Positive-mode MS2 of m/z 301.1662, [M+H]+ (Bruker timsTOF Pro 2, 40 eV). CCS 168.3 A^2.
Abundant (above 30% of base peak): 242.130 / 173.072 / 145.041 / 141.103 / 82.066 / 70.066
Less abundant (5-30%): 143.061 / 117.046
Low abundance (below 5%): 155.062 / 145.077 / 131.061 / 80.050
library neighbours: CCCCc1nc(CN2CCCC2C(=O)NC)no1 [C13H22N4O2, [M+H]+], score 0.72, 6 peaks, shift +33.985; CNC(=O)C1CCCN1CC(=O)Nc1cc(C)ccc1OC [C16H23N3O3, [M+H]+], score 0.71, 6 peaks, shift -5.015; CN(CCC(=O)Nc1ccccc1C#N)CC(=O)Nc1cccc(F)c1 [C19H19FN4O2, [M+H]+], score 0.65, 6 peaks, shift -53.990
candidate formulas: C16H20N4O2 (+1.0 ppm), C12H26ClFN2O3 (-8.9 ppm), C14H19F3N4 (+9.1 ppm); 27 CHNOPSFCl formulas within 10 ppm
formula: C16H20N4O2
smiles: CNC(=O)C1CCCN1CCC(=O)Nc1ccccc1C#N
